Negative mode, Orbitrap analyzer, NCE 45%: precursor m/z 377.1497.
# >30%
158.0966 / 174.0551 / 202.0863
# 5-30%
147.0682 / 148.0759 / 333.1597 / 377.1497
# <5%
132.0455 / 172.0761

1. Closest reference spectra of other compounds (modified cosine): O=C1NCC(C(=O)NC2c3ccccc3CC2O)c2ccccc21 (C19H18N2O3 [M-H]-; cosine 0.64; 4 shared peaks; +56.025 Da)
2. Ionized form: [M-H]-
3. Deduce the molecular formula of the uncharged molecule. C22H22N2O4
4. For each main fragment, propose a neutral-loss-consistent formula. 333.1597 C21H21N2O2-, 202.0863 C12H12NO2-, 174.0551 C10H8NO2-, 158.0966 C11H12N-, 148.0759 C9H10NO-
5. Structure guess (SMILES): CC(=O)Nc1ccc(CC(=O)N2CCCC3(C2)OC(=O)c2ccccc23)cc1
